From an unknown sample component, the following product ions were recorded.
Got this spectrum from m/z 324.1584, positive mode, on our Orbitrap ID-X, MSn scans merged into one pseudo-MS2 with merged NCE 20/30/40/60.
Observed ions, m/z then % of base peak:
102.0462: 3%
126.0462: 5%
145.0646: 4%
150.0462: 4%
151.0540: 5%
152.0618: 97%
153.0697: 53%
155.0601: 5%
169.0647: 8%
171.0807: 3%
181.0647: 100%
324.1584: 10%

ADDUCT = [M+H]+
FORMULA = C20H21NO3
SMILES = COC(=O)C1CCCN(C(=O)c2ccc(-c3ccccc3)cc2)C1
NAME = methyl 1-([1,1'-biphenyl]-4-ylcarbonyl)-3-piperidinecarboxylate
